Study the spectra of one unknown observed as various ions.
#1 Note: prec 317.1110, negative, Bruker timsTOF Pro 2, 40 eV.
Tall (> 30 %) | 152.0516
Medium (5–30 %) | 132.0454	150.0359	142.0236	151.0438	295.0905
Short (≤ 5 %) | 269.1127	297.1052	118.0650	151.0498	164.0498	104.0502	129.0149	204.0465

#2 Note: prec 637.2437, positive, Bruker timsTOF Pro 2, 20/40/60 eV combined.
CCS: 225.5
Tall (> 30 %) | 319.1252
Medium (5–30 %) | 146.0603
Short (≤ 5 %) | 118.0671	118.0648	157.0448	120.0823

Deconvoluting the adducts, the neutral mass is 318.1183 from 317.1110 as [M-H]-; 318.1182 from 637.2437 as [2M+H]+.
1. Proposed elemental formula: C17H16F2N2O2
2. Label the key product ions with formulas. from the [2M+H]+ precursor, 319.1252 C17H17F2N2O2+; 146.0603 C9H8NO+
3. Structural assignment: O=C(NCCc1c(F)cc(O)cc1F)C1CC1c1cccnc1
